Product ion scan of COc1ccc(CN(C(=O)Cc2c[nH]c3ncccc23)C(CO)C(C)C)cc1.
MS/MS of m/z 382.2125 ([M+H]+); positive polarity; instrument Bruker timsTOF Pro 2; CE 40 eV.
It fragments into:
BEGIN PEAKS
121.0654 ... 100 (C8H9O+)
131.0608 ... 13 (C8H7N2+)
132.0686 ... 14 (C8H8N2+)
159.0557 ... 7 (C9H7N2O+)
177.0658 ... 4
218.0927 ... 6 (C11H12N3O2+)
222.1493 ... 5 (C13H20NO2+)
230.1288 ... 8 (C13H16N3O+)
296.1395 ... 5 (C17H18N3O2+)
382.2135 ... 16 (C22H28N3O3+)
END PEAKS
